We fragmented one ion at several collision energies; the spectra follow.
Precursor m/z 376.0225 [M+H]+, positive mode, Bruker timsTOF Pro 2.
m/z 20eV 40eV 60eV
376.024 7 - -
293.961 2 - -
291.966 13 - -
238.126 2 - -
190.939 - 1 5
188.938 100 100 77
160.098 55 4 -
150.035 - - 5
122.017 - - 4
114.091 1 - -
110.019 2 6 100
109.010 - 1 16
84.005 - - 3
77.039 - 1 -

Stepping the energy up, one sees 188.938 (C6H6BrS+) lose its lead to 110.019 (C6H6S+).
1. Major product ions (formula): 291.966 C9H11BrNO3S+; 188.938 C6H6BrS+; 160.098 C7H14NO3+; 110.019 C6H6S+; 109.010 C6H5S+
2. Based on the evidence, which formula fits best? C14H18BrNO4S
3. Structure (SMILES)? O=C(C(C)c1ccc(Br)s1)N(CC(=O)O)C1CCOCC1
4. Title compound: 2-[2-(5-bromothiophen-2-yl)-N-(oxan-4-yl)propanamido]acetic acid
